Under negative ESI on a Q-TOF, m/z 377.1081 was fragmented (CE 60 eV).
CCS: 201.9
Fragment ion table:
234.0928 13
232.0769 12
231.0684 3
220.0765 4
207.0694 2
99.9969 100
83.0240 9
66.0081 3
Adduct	[M-H]-
Neutral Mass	378.1150
Formula	C20H18N4O2S
Rdbe	14
Groups	amide, methoxy, benzene ring, indole
Smiles	COc1ccc(-c2[nH]c3ccccc3c2CCC(=O)Nc2nncs2)cc1
